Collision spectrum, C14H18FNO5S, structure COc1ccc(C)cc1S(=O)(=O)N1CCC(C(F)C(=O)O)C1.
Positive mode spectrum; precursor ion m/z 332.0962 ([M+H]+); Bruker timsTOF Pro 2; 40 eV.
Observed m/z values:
strong (>30%): 91.055
medium (5-30%): 93.071 77.039 137.061 109.066 185.028 146.062
weak (<5%): 126.055
